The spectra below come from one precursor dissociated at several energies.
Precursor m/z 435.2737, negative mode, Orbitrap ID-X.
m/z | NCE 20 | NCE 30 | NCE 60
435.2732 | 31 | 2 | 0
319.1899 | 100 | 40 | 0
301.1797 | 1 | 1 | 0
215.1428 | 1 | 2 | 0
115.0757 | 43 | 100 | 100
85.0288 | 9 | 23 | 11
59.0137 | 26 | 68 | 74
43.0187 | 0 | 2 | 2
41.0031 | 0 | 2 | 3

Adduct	[M-H]-
Fragments	319.1899 C19H27O4-, 85.0288 C4H5O2-, 59.0137 C2H3O2-
Formula	C25H40O6
Smiles	CCC(C)(C)C(=O)OC1CC(C)C=C2C=CC(C)C(CCC(O)CC(O)CC(=O)O)C21
Name	Simvastatin acid
